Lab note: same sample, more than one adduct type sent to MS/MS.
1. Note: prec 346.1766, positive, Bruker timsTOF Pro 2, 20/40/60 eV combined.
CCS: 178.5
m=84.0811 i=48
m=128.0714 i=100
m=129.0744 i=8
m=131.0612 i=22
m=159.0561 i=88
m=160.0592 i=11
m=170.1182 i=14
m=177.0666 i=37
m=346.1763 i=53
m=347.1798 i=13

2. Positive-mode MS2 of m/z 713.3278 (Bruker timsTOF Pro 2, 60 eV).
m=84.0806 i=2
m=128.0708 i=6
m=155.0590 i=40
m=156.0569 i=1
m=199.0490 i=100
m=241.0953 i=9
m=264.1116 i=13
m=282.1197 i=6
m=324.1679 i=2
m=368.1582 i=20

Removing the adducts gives 345.1693 from 346.1766 as [M+H]+; 345.1693 from 713.3278 as [2M+Na]+.
{"formula": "C18H23N3O4", "fragments": "from the [M+H]+ precursor, 177.0666 C9H9N2O2+, 159.0561 C9H7N2O+, 131.0612 C8H7N2+, 128.0714 C6H10NO2+, 84.0811 C5H10N+", "smiles": "Cc1cccc2nc(C(=O)OC3CCN(C(=O)OC(C)C)CC3)cn12"}
